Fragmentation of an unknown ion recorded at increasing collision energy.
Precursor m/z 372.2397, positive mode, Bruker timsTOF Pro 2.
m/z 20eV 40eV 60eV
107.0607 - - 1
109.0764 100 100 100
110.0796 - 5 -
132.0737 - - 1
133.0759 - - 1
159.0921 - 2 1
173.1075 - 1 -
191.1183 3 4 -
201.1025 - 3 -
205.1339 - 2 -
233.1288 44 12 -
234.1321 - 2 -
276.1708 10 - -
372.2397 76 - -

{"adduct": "[M+H]+", "fragments": "233.1288 C13H17N2O2+, 109.0764 C6H9N2+", "formula": "C20H29N5O2", "smiles": "COCCn1nccc1C12CCC(C1)C2C(=O)N(C)Cc1cnn(C)c1C"}
